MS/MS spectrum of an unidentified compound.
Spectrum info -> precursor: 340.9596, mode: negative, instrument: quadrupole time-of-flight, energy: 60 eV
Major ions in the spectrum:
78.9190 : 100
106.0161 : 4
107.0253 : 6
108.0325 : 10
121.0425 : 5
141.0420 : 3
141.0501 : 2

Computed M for [M-H]-: 340.9596 + 1.0073 = 341.9669
Allowing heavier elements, C12H11BrN2O3S fits at -1.5 ppm (RDBE 8).
Explaining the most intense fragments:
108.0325 C5H4N2O-, loss of C7H6BrO2S
107.0253 C5H3N2O-, loss of C7H7BrO2S
106.0161 C5H2N2O-, loss of C7H8BrO2S
78.9190 Br-, loss of C12H10N2O3S; bromide
Interpreted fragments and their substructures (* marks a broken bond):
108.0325 *Nc1cc(O*)ccn1
107.0253 *Nc1cc(O*)ccn1
106.0161 *Nc1cc(O*)ccn1
Assigned: 2-bromo-N-(4-methoxypyridin-2-yl)benzene-1-sulfonamide / C12H11BrN2O3S / c1cnc(NS(=O)(=O)c2ccccc2Br)cc1OC
